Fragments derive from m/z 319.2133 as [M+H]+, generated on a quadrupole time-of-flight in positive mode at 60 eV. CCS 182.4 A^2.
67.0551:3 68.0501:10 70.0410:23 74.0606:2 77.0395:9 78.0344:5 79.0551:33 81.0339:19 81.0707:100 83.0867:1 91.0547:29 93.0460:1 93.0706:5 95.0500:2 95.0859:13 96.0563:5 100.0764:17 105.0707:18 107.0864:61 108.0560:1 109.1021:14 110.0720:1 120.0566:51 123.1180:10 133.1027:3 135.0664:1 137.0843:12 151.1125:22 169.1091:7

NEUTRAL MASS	318.2056
CANDIDATE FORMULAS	C17H26N4O2 (+1.4 ppm), C14H27FN4O3 (-2.2 ppm), C17H31FO2S (+9.9 ppm); 15 CHNOPSFCl formulas within 10 ppm
FORMULA	C17H26N4O2
FRAGMENTS	120.0566 C6H6N3+, 107.0864 C8H11+, 91.0547 C7H7+, 81.0707 C6H9+, 79.0551 C6H7+
SMILES	COC1CC(c2ncn[nH]2)N(C(=O)C=C2CCC(C)(C)CC2)C1
NAME	2-(4,4-dimethylcyclohexylidene)-1-[(2S,4R)-4-methoxy-2-(1H-1,2,4-triazol-5-yl)pyrrolidin-1-yl]ethan-1-one
